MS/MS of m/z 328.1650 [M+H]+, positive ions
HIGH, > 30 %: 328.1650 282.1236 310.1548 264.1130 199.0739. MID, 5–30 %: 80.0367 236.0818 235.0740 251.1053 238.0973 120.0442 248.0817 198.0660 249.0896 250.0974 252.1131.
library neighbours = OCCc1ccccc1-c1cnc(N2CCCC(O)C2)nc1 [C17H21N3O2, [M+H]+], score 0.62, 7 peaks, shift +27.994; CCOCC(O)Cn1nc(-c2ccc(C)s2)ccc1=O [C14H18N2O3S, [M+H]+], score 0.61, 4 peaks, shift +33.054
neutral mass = 327.1583
formula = C18H21N3O3
fragments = 310.1548 C18H20N3O2+, 282.1236 C16H16N3O2+, 264.1130 C16H14N3O+, 199.0739 C11H9N3O+, 80.0367 C4H4N2+
smiles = CCOc1ccccc1NC(=O)c1cc(C2CCOCC2)ncn1
name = N-(2-Ethoxyphenyl)-6-(oxan-4-yl)pyrimidine-4-carboxamide
instrument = Orbitrap ID-X, MSn scans merged into one pseudo-MS2
collision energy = stepped or merged NCE 20/30/40/60
